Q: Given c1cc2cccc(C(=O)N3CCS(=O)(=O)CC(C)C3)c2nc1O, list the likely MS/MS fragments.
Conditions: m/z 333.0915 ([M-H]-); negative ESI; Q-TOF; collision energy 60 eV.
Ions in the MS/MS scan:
strong (>30%): 144.045
medium (5-30%): 116.050 90.985 63.961
Collision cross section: 182.0
